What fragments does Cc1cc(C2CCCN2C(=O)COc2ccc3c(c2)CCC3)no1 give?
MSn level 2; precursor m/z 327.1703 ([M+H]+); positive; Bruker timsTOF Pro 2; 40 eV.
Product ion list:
91.054:390 "C7H7+",
115.054:235 "C9H7+",
117.070:901 "C9H9+",
119.086:565 "C9H11+",
136.076:255 "C8H10NO+",
147.081:999 "C10H11O+",
151.087:465 "C8H11N2O+",
165.103:468 "C9H13N2O+"
